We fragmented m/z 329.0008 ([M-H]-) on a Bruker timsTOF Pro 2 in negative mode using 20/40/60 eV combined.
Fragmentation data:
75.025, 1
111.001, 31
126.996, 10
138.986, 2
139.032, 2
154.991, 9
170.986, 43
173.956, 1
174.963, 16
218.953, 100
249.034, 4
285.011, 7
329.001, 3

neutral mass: 330.0077
formula: C12H11ClN2O5S
rdbe: 8
smiles: CCc1oncc1NS(=O)(=O)c1ccc(C(=O)O)c(Cl)c1
